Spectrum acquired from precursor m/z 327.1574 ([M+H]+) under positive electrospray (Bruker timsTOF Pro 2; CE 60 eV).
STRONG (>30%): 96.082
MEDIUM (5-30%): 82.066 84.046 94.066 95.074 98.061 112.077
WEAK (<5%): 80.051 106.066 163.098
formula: C16H18N6O2
name: 1-[(3-phenyl-1,2,4-oxadiazol-5-yl)methyl]-3-[(1H-1,2,3-triazol-1-yl)methyl]pyrrolidin-3-ol
smiles: OC1(Cn2ccnn2)CCN(Cc2nc(-c3ccccc3)no2)C1
